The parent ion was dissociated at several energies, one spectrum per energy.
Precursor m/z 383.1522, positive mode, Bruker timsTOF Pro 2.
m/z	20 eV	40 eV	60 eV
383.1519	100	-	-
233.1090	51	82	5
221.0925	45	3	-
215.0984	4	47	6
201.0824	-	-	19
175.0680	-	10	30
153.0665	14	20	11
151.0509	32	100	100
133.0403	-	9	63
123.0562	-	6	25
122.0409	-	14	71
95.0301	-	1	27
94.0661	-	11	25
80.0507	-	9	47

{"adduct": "[M+H]+", "fragments": "233.1090 C13H14FN2O+; 221.0925 C11H13N2O3+; 215.0984 C13H12FN2+; 201.0824 C12H10FN2+; 175.0680 C10H8FN2+; 95.0301 C6H4F+", "formula": "C20H19FN4O3", "name": "(2S,3S)-2-[1-(2-fluorophenyl)-1H-pyrazol-4-yl]-N-[(2-hydroxypyridin-4-yl)methyl]oxolane-3-carboxamide", "smiles": "n1cc(C2OCCC2C(=O)NCc2ccnc(O)c2)cn1-c1ccccc1F"}
